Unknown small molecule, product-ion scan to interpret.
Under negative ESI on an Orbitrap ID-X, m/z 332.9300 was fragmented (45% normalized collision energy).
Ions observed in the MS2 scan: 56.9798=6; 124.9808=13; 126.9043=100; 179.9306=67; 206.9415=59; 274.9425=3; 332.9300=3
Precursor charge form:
[M-H]-
Determine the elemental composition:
C8H7IN4OS
Best-matching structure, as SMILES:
Cn1ncc(I)c1C(=O)Nc1nccs1
